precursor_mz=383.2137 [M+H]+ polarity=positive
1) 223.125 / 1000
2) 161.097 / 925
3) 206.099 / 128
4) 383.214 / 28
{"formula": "C23H27FN2O2", "fragments": "223.125 C12H16FN2O+; 206.099 C12H13FNO+", "groups": "amide, secondary amine, benzene ring, piperidine, aryl fluoride", "smiles": "Cc1ccc2c(c1)C(NC1CCN(C(=O)c3ccccc3F)CC1)CCCO2", "instrument": "Bruker timsTOF Pro 2", "collision_energy": "20 eV", "ccs": "189.9"}
